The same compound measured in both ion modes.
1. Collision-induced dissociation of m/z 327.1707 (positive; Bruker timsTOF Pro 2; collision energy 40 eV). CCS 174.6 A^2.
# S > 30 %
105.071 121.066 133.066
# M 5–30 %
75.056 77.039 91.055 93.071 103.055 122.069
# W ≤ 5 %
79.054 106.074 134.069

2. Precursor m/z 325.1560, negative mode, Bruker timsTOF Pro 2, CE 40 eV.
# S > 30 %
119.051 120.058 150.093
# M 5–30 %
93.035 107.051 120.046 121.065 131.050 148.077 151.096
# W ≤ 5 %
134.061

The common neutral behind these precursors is 326.1634 from 327.1707 as [M+H]+, 326.1633 from 325.1560 as [M-H]-.
{"formula": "C19H22N2O3", "fragments": "from the [M-H]- precursor, 150.093 C9H12NO-; 148.077 C9H10NO-; 131.050 C9H7O-; 120.058 C8H8O-; 119.051 C8H7O-", "smiles": "C1Oc2ccc(C)cc2C1NC(=O)N(C)C(C)c1cccc(O)c1"}
